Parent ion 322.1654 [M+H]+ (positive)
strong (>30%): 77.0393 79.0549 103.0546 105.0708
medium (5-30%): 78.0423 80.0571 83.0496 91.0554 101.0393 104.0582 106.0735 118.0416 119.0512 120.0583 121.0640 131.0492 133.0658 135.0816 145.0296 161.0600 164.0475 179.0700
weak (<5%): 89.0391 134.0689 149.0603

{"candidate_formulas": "C17H23NO5 (+1.6 ppm), C14H24FNO6 (-2.0 ppm), C12H23F4NO4 (+5.6 ppm), C7H22ClF2N9O (-7.1 ppm); 28 CHNOPSFCl formulas within 10 ppm", "formula": "C17H23NO5", "fragments": "131.0492 C9H7O+, 105.0708 C8H9+, 103.0546 C8H7+, 79.0549 C6H7+, 77.0393 C6H5+", "groups": "carboxylic acid; amide; methoxy; benzene ring", "smiles": "N(CCc1ccc(C(=O)O)cc1OC)C(=O)C1CC(C)OC1C", "instrument": "Bruker timsTOF Pro 2", "collision_energy": "60 eV", "ccs": "177.1"}
